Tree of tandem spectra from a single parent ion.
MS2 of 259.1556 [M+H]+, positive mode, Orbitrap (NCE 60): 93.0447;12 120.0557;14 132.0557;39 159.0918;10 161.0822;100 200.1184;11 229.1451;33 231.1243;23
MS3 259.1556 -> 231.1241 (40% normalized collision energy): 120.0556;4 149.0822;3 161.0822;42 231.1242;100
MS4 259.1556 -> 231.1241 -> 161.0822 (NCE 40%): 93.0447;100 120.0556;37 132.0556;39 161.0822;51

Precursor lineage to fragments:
C14H19N4O+ -(C2H4)-> C12H15N4O+ -(C4H6O)-> C8H9N4+
{"formula": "C14H18N4O", "smiles": "C1CC2(CCO2)CCN1c1nc(C)nc2[nH]ccc12"}
